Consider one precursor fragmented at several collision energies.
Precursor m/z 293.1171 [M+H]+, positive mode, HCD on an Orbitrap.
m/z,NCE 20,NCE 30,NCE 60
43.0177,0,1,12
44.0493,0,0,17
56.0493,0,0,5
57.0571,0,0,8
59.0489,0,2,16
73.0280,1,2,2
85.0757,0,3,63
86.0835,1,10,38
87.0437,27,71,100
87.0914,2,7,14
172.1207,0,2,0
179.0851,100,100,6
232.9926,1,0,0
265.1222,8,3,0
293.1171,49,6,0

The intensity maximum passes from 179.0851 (C6H15N2O2S+) at low energy to 87.0437 (C4H7O2+) at high energy.
1. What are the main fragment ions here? 179.0851 C6H15N2O2S+, 87.0914 C4H11N2+, 87.0437 C4H7O2+, 86.0835 C4H10N2+, 85.0757 C4H9N2+, 59.0489 C3H7O+, 44.0493 C2H6N+, 43.0177 C2H3O+
2. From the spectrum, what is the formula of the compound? C11H20N2O5S
3. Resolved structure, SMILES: CCS(=O)(=O)N1CCN(C(=O)C2COCCO2)CC1
